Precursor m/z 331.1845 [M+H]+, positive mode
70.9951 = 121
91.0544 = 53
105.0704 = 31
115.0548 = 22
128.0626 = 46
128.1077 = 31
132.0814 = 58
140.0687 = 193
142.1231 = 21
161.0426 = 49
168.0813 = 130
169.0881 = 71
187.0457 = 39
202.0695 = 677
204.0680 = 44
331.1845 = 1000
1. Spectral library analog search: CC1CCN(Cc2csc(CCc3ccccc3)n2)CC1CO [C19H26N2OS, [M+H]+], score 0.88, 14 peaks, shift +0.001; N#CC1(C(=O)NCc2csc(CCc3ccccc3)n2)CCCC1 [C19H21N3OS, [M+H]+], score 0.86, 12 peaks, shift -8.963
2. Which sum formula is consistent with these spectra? C19H26N2OS
3. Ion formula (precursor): C19H27N2OS+
4. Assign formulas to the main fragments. 202.0695 C12H12NS+, 187.0457 C11H9NS+, 91.0544 C7H7+
5. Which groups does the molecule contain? alcohol, tertiary amine, benzene ring, piperidine, thiazole
6. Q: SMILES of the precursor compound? CC1CC(CO)CN(Cc2csc(CCc3ccccc3)n2)C1
7. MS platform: Bruker timsTOF Pro 2
8. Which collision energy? 20/40/60 eV combined
9. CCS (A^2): 175.0
